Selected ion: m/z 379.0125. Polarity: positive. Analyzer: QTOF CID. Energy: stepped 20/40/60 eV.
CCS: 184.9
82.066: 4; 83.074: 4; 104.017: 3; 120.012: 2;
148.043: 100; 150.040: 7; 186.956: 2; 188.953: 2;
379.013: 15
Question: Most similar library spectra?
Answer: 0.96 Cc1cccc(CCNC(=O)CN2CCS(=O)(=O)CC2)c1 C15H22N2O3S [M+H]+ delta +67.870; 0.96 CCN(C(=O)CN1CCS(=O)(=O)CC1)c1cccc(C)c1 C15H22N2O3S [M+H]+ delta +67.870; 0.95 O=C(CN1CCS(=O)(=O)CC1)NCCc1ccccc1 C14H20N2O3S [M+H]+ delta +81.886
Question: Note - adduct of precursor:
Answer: [M+H]+
Question: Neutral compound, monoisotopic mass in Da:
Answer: 378.0049
Question: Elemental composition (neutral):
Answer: C13H16BrFN2O3S
Question: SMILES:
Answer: c1c(Br)ccc(F)c1CNC(=O)CN1CCS(=O)(=O)CC1
